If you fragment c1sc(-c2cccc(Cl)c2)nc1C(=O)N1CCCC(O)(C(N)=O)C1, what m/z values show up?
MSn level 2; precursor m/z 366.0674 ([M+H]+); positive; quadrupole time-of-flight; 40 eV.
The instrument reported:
[221.978,100]
[193.983,12]
[239.988,5]
[321.046,4]
CCS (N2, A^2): 178.1
